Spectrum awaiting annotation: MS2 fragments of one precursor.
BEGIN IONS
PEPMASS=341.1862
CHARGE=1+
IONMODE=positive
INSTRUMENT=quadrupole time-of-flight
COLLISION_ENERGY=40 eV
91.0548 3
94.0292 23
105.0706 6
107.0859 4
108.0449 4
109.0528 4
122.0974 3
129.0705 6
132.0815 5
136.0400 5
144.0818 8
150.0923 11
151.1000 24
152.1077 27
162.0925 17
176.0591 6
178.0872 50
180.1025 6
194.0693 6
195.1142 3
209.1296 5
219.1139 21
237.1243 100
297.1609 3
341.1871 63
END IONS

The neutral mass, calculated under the [M+H]+ assumption, is 341.1862 - 1.0073 = 340.1789 Da.
Entry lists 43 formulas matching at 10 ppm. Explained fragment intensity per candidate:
C20H24N2O3 +0.7 ppm, 100%
C17H25FN2O4 -2.7 ppm, 99%
C15H25ClN6O +3.2 ppm, 99%
C14H25N6O2P +3.7 ppm, 98%
C13H21FN8O2 +5.2 ppm, 70%
With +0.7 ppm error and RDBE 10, C20H24N2O3 fits the fragments better than the alternatives.
Interpretation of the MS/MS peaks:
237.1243 C12H17N2O3+, loss of C8H8
178.0872 C10H12NO2+, loss of C10H13NO
152.1077 C9H14NO+, loss of C11H11NO2
151.1000 C9H13NO+, loss of C11H12NO2
94.0292 C5H4NO+, loss of C15H21NO2
Interpreted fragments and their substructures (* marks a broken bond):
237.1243 *C(O)CN(*)C(=O)c1cc(O)nc(CC(C)C)c1
178.0872 *C(=O)c1cc(O)nc(CC(C)C)c1
152.1077 *c1cc(O)nc(CC(C)C)c1
151.1000 *c1cc(O)nc(CC(C)C)c1
Identification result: 4-(4-hydroxy-2-phenylpyrrolidine-1-carbonyl)-6-(2-methylpropyl)pyridin-2-ol (C20H24N2O3) with SMILES CC(C)Cc1cc(C(=O)N2CC(O)CC2c2ccccc2)cc(O)n1.
